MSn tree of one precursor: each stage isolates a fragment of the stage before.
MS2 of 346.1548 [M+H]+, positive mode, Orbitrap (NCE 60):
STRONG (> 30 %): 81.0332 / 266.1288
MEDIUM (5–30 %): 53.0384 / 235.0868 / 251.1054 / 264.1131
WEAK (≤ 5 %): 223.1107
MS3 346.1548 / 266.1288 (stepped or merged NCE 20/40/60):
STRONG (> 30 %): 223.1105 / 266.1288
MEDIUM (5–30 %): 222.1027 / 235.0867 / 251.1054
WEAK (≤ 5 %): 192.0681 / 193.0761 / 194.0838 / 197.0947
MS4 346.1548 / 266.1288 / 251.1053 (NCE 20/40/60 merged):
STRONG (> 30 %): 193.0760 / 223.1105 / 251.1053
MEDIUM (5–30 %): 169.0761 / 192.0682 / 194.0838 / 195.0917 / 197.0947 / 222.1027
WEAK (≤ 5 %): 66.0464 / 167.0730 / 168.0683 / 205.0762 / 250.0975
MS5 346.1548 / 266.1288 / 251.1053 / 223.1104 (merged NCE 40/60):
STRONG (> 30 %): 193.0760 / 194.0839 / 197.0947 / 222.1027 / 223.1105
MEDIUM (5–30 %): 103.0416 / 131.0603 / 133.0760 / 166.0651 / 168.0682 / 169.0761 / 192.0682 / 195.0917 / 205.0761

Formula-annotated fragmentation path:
C21H20N3O2+, minus C5H4O gives C16H16N3O+, minus CH3 gives C15H13N3O+, minus CO gives C14H13N3+
- Elemental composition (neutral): C21H19N3O2
- Identify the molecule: N-[(FURAN-2-YL)METHYL]-2-(4-METHOXYPHENYL)-N-METHYLQUINAZOLIN-4-AMINE
- Give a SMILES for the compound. COc1ccc(-c2nc(N(C)Cc3ccco3)c3ccccc3n2)cc1
